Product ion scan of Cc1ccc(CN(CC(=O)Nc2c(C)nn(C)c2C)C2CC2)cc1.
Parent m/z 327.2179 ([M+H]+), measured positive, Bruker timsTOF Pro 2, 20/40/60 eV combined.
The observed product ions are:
over 30% | 105.070 [C8H9+]
5 to 30% | 77.039 [C6H5+]; 79.055 [C6H7+]; 103.054 [C8H7+]; 145.065 [C10H9O+]; 223.156 [C11H19N4O+]; 327.218 [C19H27N4O+]
up to 5% | 83.061 [C4H7N2+]; 152.082 [C7H10N3O+]; 174.128 [C12H16N+]; 243.150; 325.202
